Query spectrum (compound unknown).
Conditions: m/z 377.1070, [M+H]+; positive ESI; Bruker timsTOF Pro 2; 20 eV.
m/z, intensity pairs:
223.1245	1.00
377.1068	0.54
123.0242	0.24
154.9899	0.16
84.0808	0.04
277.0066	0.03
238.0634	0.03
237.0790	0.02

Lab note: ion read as [M+H]+, so M = 377.1070 - 1.0073 = 376.0997 Da.
Accurate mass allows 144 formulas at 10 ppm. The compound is C19H18ClFN2O3 (+1.9 ppm, 11 rings plus double bonds).
Explaining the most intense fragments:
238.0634 C12H13ClNO2+, loss of C7H6FNO
223.1245 C12H16FN2O+, loss of C7H3ClO2
154.9899 C7H4ClO2+, loss of C12H15FN2O
123.0242 C7H4FO+, loss of C12H15ClN2O2
84.0808 C5H10N+, loss of C14H9ClFNO3; tetrahydropyridinium (piperidine type)
Compound: N-[1-(5-chloro-2-hydroxybenzoyl)piperidin-4-yl]-4-fluorobenzamide. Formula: C19H18ClFN2O3. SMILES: O=C(NC1CCN(C(=O)c2cc(Cl)ccc2O)CC1)c1ccc(F)cc1.
